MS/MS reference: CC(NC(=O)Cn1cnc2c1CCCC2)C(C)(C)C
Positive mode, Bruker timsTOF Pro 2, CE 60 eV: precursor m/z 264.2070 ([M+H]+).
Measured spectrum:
81.0459 16
95.0614 18
107.0612 8
108.0691 21
123.0927 96
135.0925 100
163.0872 7
180.1141 11
